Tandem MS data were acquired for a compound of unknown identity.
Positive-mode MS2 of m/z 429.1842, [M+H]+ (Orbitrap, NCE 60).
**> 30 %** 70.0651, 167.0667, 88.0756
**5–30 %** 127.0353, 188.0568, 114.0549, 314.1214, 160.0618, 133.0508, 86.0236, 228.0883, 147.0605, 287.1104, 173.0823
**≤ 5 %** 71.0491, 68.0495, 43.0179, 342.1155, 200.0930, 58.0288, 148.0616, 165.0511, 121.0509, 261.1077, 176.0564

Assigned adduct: [M+H]+. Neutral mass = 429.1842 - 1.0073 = 428.1769 Da.
Taking C21H22F2N6O2 from the 88 candidates at 5 ppm (-0.7 ppm error, RDBE 13).
The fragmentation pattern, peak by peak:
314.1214 C16H14F2N5+, loss of C5H9NO2
188.0568 C8H6N5O+, loss of C13H17F2NO
167.0667 C10H9F2+, loss of C11H14N6O2
160.0618 C7H6N5+, loss of C14H17F2NO2
133.0508 C6H5N4+, loss of C15H18F2N2O2
127.0353 C7H5F2+, loss of C14H18N6O2
114.0549 C5H8NO2+, loss of C16H15F2N5
88.0756 C4H10NO+, loss of C17H13F2N5O
70.0651 C4H8N+, loss of C17H15F2N5O2; pyrrolinium (proline/pyrrolidine immonium)
Record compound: Larotrectinib [C21H22F2N6O2] O=C(Nc1cnn2ccc(N3CCCC3c3cc(F)ccc3F)nc12)N1CCC(O)C1
Compound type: Organoheterocyclic compounds > Pyrrolidines > Phenylpyrrolidines
